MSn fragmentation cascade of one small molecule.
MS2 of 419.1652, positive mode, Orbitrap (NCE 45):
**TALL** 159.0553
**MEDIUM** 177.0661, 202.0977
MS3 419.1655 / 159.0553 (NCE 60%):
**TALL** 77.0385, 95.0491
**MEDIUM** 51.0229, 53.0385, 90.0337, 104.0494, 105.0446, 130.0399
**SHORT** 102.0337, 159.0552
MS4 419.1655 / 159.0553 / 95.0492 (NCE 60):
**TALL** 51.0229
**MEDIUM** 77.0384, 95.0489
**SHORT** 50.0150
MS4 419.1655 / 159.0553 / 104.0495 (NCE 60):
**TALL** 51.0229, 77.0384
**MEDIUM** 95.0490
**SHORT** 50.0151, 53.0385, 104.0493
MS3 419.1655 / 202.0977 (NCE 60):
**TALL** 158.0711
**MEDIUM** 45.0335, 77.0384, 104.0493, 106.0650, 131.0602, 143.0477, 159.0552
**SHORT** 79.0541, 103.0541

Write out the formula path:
C22H23N6OS+, minus C13H16N4S gives C9H7N2O+, minus C2HNO gives C7H6N+
C22H23N6OS+, minus C11H11N3S gives C11H12N3O+
Q: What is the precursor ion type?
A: [M+H]+
Q: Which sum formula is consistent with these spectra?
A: C22H22N6OS
Q: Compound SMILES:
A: Cc1csc(-c2ccc(N3CCN(C(=O)c4nn(C)c5ccccc45)CC3)nc2)n1
Q: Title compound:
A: 1-METHYL-3-{4-[5-(4-METHYL-1,3-THIAZOL-2-YL)PYRIDIN-2-YL]PIPERAZINE-1-CARBONYL}-1H-INDAZOLE
